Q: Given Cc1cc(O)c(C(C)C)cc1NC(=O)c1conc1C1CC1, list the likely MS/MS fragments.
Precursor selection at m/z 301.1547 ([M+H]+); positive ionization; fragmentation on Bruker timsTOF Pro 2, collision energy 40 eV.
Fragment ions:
68.014 56 C3H2NO+
80.051 9 C5H6N+
96.009 4 C4H2NO2+
108.045 100 C6H6NO+
136.040 23 C7H6NO2+
146.061 5 C9H8NO+
164.108 3 C10H14NO+
174.056 3 C10H8NO2+
